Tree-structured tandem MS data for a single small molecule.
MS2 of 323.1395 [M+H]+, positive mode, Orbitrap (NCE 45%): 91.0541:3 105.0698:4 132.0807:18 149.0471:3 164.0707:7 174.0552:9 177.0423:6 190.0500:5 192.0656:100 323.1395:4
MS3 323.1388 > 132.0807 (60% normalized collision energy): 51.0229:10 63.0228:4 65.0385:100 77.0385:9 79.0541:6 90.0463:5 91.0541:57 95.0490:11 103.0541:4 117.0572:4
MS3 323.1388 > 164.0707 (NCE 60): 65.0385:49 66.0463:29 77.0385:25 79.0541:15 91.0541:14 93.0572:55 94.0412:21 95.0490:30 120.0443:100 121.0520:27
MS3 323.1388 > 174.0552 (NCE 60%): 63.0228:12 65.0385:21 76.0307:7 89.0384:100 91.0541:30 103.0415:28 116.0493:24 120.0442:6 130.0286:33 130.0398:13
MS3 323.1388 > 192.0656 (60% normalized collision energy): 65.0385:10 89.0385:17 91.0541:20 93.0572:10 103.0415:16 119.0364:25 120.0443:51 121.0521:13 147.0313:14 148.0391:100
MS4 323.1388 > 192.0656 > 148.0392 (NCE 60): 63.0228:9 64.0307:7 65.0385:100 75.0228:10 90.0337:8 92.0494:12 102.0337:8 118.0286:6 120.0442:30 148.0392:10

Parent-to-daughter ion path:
C19H19N2O3+ -(C10H9NO3)-> C9H10N+
C19H19N2O3+ -(C10H9NO)-> C9H10NO2+
C19H19N2O3+ -(C9H11NO)-> C10H8NO2+
C19H19N2O3+ -(C9H9N)-> C10H10NO3+ -(C2H4O)-> C8H6NO2+
FORMULA: C19H18N2O3
SMILES: COc1ccc2c(c1OC)C(=O)N1N=C(c3ccc(C)cc3)CC21
